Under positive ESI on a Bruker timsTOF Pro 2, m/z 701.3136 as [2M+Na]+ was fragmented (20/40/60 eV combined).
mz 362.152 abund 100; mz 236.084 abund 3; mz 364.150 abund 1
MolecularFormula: C16H25N3O3S. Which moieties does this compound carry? amide; tertiary amine; morpholine; thiazole. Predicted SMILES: CC(OCC1CC1)C(=O)N(CC1CN(C)CCO1)c1nccs1.
